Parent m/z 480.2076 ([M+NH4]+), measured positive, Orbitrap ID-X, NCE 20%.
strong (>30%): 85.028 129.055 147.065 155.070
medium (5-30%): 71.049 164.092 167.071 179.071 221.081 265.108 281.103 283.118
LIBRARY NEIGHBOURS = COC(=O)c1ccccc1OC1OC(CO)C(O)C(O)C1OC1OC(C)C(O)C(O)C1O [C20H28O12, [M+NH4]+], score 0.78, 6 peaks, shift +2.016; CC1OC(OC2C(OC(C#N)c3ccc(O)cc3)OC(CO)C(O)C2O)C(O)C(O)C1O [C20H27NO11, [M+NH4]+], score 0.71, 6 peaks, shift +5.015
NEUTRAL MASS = 462.1737
CANDIDATE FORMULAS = C13H29F2N8O4PS (-0.1 ppm), C20H30O12 (+0.1 ppm), C22H33ClF2N2S2 (-0.9 ppm); 134 CHNOPSFCl formulas within 5 ppm
FORMULA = C20H30O12
FRAGMENTS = 155.070 C8H11O3+, 129.055 C6H9O3+, 85.028 C4H5O2+
SMILES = COc1ccc(OC2OC(COC3OC(C)C(O)C(O)C3O)C(O)C(O)C2O)cc1OC
